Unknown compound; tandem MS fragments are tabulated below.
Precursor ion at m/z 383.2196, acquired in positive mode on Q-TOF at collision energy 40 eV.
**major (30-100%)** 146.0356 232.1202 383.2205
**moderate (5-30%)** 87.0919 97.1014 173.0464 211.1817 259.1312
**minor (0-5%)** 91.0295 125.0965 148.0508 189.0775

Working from [M+H]+: M = 383.2196 - 1.0073 = 382.2123 Da.
Even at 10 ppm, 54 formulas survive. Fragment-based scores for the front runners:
C15H29F3N6S -0.9 ppm, 97%
C11H28FN10O2P +1.3 ppm, 98%
C17H27FN6O3 -1.4 ppm, 100%
C20H26N6O2 +1.6 ppm, 100%
C15H27ClN10 +3.8 ppm, 97%
Fragment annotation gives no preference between C20H26N6O2 and C17H27FN6O3; C20H26N6O2 is the formula (+1.6 ppm, RDBE 11).
Proposed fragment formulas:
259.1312 C12H15N6O+, loss of C8H12O
232.1202 C11H14N5O+, loss of C9H13NO
211.1817 C12H23N2O+, loss of C8H4N4O
173.0464 C8H5N4O+, loss of C12H22N2O
125.0965 C8H13O+, loss of C12H14N6O
97.1014 C7H13+, loss of C13H14N6O2
87.0919 C4H11N2+, loss of C16H16N4O2
Substructure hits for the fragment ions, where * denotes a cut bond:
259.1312 *N1CCN(C(=O)c2ccc(-n3cncn3)nc2)CC1
211.1817 *N1CCN(C(=O)CC2CCCCC2)CC1
173.0464 *C(=O)c1ccc(-n2cncn2)nc1
125.0965 *C(=O)CC1CCCCC1
Note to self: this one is C1CCCCC1CC(=O)N1CCN(C(=O)c2ccc(-n3cncn3)nc2)CC1, C20H26N6O2.
